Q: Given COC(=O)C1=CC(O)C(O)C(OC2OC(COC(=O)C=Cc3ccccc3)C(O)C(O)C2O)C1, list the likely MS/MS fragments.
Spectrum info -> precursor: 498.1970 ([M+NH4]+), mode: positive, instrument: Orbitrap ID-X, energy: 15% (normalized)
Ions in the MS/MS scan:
over 30%:
131.049 [C9H7O+]	149.060 [C9H9O2+]	293.102 [C15H17O6+]
5 to 30%:
275.092 [C15H15O5+]
up to 5%:
127.039 [C6H7O3+]
